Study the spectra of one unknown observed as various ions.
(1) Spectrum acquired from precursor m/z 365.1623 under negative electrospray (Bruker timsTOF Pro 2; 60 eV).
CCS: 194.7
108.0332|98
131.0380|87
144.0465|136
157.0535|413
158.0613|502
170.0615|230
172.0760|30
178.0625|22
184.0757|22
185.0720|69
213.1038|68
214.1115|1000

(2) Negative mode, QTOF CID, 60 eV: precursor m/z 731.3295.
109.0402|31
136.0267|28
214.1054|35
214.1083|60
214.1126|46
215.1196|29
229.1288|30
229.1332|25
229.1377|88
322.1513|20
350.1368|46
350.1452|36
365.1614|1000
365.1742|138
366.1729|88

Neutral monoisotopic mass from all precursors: 366.1696 from 365.1623 as [M-H]-; 366.1684 from 731.3295 as [2M-H]-.
FORMULA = C20H22N4O3
FRAGMENTS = from the [2M-H]- precursor, 365.1614 C20H21N4O3-, 109.0402 C5H5N2O-
SMILES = COc1ccc2[nH]cc(C3CCN(C(=O)c4cc(C(N)=O)c[nH]4)CC3)c2c1
NAME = 5-[4-(5-methoxy-1H-indol-3-yl)piperidine-1-carbonyl]-1H-pyrrole-3-carboxamide
